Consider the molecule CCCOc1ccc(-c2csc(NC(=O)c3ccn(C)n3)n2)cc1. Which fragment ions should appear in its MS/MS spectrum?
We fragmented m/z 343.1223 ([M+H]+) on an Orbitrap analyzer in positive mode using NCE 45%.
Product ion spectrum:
moderate [5 to 30%] | 325.1123 [C17H17N4OS+]	176.0168 [C9H6NOS+]
major [over 30%] | 109.0396 [C5H5N2O+]	127.0502
